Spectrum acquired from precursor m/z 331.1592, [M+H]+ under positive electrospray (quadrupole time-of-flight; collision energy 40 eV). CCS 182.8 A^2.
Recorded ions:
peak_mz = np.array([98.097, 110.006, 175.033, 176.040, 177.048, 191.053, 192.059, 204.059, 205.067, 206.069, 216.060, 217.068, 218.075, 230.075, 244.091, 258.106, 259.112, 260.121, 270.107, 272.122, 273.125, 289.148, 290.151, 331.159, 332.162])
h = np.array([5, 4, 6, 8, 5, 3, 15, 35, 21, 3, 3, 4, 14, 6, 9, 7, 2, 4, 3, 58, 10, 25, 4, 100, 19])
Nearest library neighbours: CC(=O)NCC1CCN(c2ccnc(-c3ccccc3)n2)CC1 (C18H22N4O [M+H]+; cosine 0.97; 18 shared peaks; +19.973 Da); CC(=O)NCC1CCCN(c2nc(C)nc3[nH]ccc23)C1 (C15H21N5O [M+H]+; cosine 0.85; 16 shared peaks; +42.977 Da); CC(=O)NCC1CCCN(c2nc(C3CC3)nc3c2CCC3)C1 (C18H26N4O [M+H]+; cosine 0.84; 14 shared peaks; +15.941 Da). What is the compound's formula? C17H22N4OS. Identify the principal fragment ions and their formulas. 289.148 C15H21N4S+, 272.122 C15H18N3S+, 218.075 C11H12N3S+, 204.059 C10H10N3S+, 192.059 C9H10N3S+. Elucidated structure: CC(=O)NCC1CCN(c2cc(C)nc(-c3cccs3)n2)CC1. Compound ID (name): N-({1-[6-methyl-2-(thiophen-2-yl)pyrimidin-4-yl]piperidin-4-yl}methyl)acetamide.
